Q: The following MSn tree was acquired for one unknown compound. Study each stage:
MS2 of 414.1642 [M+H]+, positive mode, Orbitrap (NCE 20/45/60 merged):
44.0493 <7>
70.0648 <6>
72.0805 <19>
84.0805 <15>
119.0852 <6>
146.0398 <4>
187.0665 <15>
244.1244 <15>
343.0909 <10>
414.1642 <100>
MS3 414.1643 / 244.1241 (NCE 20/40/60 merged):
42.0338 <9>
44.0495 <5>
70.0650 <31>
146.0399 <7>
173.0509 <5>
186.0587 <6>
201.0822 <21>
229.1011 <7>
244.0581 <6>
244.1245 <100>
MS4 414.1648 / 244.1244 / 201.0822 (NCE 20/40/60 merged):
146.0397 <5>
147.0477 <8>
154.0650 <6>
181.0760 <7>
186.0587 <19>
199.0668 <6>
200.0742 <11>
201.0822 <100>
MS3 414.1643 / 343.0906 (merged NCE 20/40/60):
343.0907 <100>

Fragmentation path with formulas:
C22H25FN3O2S+, minus C8H10O2S gives C14H15FN3+, minus C2H5N gives C12H10FN2+
C22H25FN3O2S+, minus C4H9N gives C18H16FN2O2S+
- Composition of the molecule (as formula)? C22H24FN3O2S
- SMILES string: C1CN(c2c(S(=O)(=O)c3ccc(C)cc3)cnc3ccc(F)cc23)CCN1CC
